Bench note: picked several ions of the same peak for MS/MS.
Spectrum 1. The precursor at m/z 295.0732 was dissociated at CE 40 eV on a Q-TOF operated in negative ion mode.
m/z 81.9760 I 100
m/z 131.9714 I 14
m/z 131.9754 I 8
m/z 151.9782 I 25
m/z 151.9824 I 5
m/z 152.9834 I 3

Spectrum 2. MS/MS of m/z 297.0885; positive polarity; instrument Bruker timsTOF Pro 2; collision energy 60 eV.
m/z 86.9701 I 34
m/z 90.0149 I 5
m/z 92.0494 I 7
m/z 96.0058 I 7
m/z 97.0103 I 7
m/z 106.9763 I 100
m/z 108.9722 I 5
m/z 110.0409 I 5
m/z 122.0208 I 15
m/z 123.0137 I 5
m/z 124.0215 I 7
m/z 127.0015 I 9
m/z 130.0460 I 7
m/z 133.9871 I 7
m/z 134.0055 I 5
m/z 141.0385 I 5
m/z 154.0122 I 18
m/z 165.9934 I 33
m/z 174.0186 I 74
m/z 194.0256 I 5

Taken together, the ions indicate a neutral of 296.0805 from 295.0732 as [M-H]-; 296.0812 from 297.0885 as [M+H]+.
1. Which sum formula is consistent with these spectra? C11H15F3N2O2S
2. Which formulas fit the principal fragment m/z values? from the [M+H]+ precursor, 174.0186 C7H6F2NS+; 165.9934 C5H3F3NS+; 154.0122 C7H5FNS+; 133.9871 C4H2F2NS+; 92.0494 C6H6N+
3. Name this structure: 2-methoxy-N-{1-[4-(trifluoromethyl)-1,3-thiazol-2-yl]propyl}propanamide
4. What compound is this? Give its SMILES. CCC(NC(=O)C(C)OC)c1nc(C(F)(F)F)cs1
